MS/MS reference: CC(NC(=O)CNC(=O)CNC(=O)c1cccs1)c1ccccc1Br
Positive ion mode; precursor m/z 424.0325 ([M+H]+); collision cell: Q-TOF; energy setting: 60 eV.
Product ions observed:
-----
mz 77.0393 abund 4 <C6H5+>
mz 78.0476 abund 4 <C6H6+>
mz 103.0550 abund 17 <C8H7+>
mz 104.0627 abund 42 <C8H8+>
mz 110.9909 abund 100 <C5H3OS+>
mz 140.0169 abund 2 <C6H6NOS+>
mz 151.0333 abund 2 <C7H7N2S+>
mz 182.9816 abund 20 <C8H8Br+>
-----
CCS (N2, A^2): 192.4
